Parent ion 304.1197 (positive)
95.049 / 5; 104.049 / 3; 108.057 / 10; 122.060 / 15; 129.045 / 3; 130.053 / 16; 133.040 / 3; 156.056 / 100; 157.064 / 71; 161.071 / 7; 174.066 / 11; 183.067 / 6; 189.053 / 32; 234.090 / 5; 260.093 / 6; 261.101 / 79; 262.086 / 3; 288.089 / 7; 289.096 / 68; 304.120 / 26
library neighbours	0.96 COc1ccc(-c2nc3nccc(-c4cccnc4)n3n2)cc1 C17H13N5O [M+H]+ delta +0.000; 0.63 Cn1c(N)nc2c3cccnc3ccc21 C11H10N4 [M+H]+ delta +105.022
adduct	[M+H]+
candidate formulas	C17H13N5O (+1.4 ppm), C10H19F2NO7 (-1.8 ppm), C13H18FNO6 (+2.0 ppm); 19 CHNOPSFCl formulas within 5 ppm
formula	C17H13N5O
fragments	289.096 C16H11N5O+, 288.089 C16H10N5O+, 260.093 C15H10N5+, 183.067 C10H7N4+, 108.057 C7H8O+, 95.049 C6H7O+
smiles	c1(OC)ccc(-c2nc3nccc(-c4ccncc4)n3n2)cc1
instrument	Orbitrap ID-X
collision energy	NCE 60%
